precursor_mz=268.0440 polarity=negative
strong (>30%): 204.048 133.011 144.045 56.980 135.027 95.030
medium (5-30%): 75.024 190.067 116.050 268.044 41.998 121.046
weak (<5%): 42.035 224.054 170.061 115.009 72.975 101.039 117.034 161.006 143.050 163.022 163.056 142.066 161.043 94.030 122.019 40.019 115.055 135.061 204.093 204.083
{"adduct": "[M-H]-", "neutral_mass": "269.0522", "formula": "C12H12FNO3S", "fragments": "204.048 C11H10NOS-; 190.067 C11H9FNO-; 144.045 C9H6NO-; 135.027 C8H7S-; 133.011 C8H5S-; 95.030 C6H4F-; 75.024 C6H3-; 56.980 C2HS-", "diagnostic_ions": "41.998 = cyanate", "smiles": "O=C(O)C1CSC(Cc2ccccc2F)C(=O)N1", "instrument": "Orbitrap ID-X, MSn scans merged into one pseudo-MS2", "collision_energy": "merged NCE 20/30/40/60"}
